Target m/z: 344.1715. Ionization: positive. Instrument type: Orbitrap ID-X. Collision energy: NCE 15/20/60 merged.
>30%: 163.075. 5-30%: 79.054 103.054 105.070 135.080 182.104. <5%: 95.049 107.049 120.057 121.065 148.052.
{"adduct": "[M+H]+", "formula": "C17H21N5O3", "rdbe": "10", "smiles": "c1cc(OC)cc2c1OCCC2n1cc(CN2CCNC(=O)C2)nn1"}
